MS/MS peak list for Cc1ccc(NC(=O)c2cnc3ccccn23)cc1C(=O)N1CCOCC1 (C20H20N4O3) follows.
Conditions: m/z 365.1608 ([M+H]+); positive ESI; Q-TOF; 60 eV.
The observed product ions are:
| m/z | rel. int. |
|---|---|
| 78.0345 | 8 |
| 117.0453 | 13 |
| 119.0610 | 14 |
| 132.0448 | 13 |
| 145.0402 | 100 |
| 160.0401 | 8 |
| 207.0807 | 11 |
| 235.0748 | 9 |
Ion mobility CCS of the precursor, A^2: 189.5
